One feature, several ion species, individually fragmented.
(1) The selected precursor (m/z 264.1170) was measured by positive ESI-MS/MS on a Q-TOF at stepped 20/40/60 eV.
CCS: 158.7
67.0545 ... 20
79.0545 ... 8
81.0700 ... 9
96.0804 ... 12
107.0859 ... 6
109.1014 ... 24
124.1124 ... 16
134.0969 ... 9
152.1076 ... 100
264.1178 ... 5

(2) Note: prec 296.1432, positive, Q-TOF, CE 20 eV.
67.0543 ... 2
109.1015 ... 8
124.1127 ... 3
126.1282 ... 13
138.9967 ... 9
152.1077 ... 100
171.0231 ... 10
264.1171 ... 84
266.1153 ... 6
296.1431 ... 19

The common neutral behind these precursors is 295.1359 from 264.1170 as [M+H-CH3OH]+; 295.1359 from 296.1432 as [M+H]+.
State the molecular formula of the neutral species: C14H21N3O2S. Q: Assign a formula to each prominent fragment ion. from the [M+H-CH3OH]+ precursor, 152.1076 C9H14NO+; 124.1124 C8H14N+; 109.1014 C8H13+; 96.0804 C6H10N+; 67.0545 C5H7+. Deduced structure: COCc1csc(NC(=O)N2CCCC2C2CCC2)n1.
